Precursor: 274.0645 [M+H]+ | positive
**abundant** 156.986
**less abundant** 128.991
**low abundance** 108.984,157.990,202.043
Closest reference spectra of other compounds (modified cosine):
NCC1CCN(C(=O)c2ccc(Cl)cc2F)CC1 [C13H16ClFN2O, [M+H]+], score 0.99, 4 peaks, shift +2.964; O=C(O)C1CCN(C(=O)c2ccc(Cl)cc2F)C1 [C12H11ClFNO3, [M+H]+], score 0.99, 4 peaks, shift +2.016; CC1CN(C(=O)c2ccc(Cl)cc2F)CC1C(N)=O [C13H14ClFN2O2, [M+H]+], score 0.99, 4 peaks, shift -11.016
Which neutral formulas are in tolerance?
C7H10F3N3O5 (-0.1 ppm), C12H13ClFNO3 (+1.6 ppm), C10H15ClF3NS (+2.3 ppm), C9H14ClF2NO4 (-2.6 ppm); 33 CHNOPSFCl formulas within 10 ppm
What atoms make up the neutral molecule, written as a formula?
C12H13ClFNO3
What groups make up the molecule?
carboxylic acid; amide; benzene ring; aryl fluoride; aryl chloride
Please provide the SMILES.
CCN(CCC(=O)O)C(=O)c1cc(Cl)ccc1F
Instrument:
Bruker timsTOF Pro 2
Collision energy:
40 eV
CCS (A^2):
154.9
